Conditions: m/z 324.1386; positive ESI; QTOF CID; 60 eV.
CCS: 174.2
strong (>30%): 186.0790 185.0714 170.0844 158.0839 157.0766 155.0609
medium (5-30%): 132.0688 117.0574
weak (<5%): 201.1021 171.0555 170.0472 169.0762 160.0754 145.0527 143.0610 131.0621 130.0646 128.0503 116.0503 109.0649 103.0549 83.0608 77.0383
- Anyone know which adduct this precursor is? [M+H]+
- Predicted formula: C15H21N3O3S
- Deduced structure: CCCS(=O)(=O)NC(c1ccc(OC)cc1)c1nccn1C
